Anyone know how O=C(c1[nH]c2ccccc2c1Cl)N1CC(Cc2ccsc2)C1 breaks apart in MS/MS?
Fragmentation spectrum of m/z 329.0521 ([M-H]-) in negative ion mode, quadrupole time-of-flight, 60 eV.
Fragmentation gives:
above 30% of base peak:
141.046, 150.012, 169.040
5-30%:
115.043, 149.004
